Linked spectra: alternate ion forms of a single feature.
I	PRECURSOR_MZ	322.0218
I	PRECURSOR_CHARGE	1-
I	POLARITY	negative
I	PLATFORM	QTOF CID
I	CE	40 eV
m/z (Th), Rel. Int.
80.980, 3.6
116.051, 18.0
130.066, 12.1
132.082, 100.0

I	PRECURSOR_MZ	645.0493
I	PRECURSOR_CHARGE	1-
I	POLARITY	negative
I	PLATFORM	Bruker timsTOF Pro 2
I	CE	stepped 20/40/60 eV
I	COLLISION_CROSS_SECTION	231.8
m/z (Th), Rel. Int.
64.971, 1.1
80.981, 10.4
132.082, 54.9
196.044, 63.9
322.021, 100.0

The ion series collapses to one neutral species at 323.0291 from 322.0218 as [M-H]-; 323.0283 from 645.0493 as [2M-H]-.
Formula	C14H13NO4S2
Fragments	from the [2M-H]- precursor, 322.021 C14H12NO4S2-; 196.044 C9H10NO2S-; 132.082 C9H10N-; 80.981 C4HS-
Smiles	CC1Cc2ccccc2N1S(=O)(=O)c1cc(C(=O)O)cs1
